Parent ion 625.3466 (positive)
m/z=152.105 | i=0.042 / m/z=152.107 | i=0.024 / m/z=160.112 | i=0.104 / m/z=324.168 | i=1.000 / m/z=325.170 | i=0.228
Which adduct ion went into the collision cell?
[2M+Na]+
Monoisotopic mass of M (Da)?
301.1790
Which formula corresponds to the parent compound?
C17H23N3O2
Groups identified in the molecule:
alcohol; nitrile; urea; benzene ring
Predicted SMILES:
CC(NC(=O)N(C)CC1CCCC1O)c1cccc(C#N)c1
Any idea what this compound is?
1-[1-(3-cyanophenyl)ethyl]-3-[(2-hydroxycyclopentyl)methyl]-3-methylurea
Which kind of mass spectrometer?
Bruker timsTOF Pro 2
CE:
40 eV
Collision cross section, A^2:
243.0
